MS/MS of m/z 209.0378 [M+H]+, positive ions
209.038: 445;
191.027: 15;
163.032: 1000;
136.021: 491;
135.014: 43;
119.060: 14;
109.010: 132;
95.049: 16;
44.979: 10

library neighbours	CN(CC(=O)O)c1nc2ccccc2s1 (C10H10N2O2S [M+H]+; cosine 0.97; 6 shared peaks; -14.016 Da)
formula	C9H8N2O2S
groups	carboxylic acid; benzene ring; thiazole
smiles	O=C(O)CNc1nc2ccccc2s1
instrument	Orbitrap ID-X
collision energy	merged NCE 20/30/60
